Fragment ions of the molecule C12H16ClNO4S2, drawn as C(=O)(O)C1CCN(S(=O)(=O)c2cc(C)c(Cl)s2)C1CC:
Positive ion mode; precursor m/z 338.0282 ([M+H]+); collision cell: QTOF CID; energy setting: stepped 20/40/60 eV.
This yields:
peak 240.0621 I=100;
peak 194.9343 I=72;
peak 118.9722 I=45;
peak 320.0185 I=31;
peak 146.9672 I=30;
peak 86.9999 I=25;
peak 126.0921 I=20;
peak 130.9719 I=19
CCS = 168.2
